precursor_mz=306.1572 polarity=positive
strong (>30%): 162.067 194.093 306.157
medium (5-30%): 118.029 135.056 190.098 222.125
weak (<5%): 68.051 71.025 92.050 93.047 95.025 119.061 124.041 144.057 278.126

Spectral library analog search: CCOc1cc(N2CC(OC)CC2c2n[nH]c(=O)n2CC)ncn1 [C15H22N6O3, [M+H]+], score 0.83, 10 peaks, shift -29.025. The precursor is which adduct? [M+H]+. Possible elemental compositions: C9H22F3N5OS (+0.7 ppm), C14H19N5O3 (+3.7 ppm), C10H23F3N3O2P (+6.3 ppm), C11H23N5O3S (-7.3 ppm); 20 CHNOPSFCl formulas within 10 ppm. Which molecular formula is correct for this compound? C14H19N5O3. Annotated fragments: 222.125 C11H16N3O2+; 194.093 C9H12N3O2+; 162.067 C8H8N3O+; 135.056 C7H7N2O+; 118.029 C7H4NO+. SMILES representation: CCOc1cc(N2CC(OC)CC2c2nnc(C)o2)ncn1. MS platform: Bruker timsTOF Pro 2. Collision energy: 20/40/60 eV combined. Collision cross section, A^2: 169.6.
